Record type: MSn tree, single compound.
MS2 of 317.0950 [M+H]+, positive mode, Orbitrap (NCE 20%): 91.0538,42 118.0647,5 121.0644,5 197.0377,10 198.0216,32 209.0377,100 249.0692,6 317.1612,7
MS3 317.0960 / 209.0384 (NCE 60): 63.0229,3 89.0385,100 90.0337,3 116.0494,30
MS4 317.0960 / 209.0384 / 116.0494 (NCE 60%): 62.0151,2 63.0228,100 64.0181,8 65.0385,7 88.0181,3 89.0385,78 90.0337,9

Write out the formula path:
C16H17N2O3S+, minus C7H8O gives C9H9N2O2S+, minus CH3NO2S gives C8H6N+
Formula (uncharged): C16H16N2O3S. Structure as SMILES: Cc1cccc(S(=O)(=O)N2CC3C4C=CC(O4)C3C2)c1C#N.
